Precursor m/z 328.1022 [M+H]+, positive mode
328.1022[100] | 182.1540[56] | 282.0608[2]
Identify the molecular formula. C14H22BrN3O. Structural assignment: CCOCCN1C2CCC1CC(n1cc(Br)cn1)C2. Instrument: Orbitrap ID-X. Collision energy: NCE 20.
